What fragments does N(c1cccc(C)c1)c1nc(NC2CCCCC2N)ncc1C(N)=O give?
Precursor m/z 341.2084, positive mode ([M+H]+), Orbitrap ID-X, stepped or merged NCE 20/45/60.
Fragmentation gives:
56.0494   9 <C3H6N+> | 79.0541   9 <C6H7+> | 81.0698   27 <C6H9+> |
98.0963   43 <C6H12N+> | 185.0716   24 | 200.0827   5 <C11H10N3O+> |
212.0828   7 <C12H10N3O+> | 227.0937   98 <C12H11N4O+> | 238.0987   7 <C14H12N3O+> |
239.1056   11 <C12H11N6+> | 244.1200   11 <C12H14N5O+> | 279.1256   4 <C16H15N4O+> |
307.1566   100 <C18H19N4O+> | 324.1821   33 <C18H22N5O+> | 341.2083   88 <C18H25N6O+>
